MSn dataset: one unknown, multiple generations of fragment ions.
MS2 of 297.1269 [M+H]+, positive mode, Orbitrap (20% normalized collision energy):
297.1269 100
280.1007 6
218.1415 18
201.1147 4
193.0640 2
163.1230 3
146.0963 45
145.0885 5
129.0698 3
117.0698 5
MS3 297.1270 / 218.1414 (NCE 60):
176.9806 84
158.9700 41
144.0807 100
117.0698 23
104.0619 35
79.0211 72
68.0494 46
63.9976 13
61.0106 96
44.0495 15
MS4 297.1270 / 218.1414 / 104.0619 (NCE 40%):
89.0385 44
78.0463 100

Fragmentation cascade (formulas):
C14H21N2O3S+, minus CH3O2S gives C13H18N2O+, minus C5H10N2O gives C8H8+
What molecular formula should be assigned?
C14H20N2O3S
Resolved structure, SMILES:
CC(C(=O)N1CC(N)C(c2ccccc2)C1)S(C)(=O)=O
